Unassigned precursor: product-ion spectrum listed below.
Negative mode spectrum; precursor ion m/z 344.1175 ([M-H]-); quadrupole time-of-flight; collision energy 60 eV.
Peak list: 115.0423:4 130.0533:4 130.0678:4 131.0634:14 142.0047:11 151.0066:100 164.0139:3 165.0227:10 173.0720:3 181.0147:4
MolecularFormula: C18H20ClN3O2
Compound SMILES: n1cccc(CCC(=O)Nc2cccc(Cl)c2N2CCOCC2)c1
